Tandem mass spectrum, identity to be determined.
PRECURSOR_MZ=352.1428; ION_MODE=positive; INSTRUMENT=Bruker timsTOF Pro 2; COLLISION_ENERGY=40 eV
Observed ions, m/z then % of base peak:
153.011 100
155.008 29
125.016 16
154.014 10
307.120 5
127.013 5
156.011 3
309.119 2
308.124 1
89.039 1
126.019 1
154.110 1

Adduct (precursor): [M+H]+
Molecular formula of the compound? C17H22ClN3O3
Inferred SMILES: Cc1cc(Cl)ccc1C(=O)N1CCN(C2(C(N)=O)CCOC2)CC1
